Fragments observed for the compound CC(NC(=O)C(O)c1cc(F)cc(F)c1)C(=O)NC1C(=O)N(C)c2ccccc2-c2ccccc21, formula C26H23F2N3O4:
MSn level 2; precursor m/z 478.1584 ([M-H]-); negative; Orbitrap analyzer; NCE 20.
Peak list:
478.156 100 C26H22F2N3O4-
240.047 49
271.089 46
127.051 40 C5H7N2O2-
237.102 21 C15H13N2O-
222.036 14
143.031 10 C7H5F2O-
186.037 9
98.024 8 C4H4NO2-
308.139 7 C18H18N3O2-
421.135 6 C24H19F2N2O3-
334.118 6 C19H16N3O3-
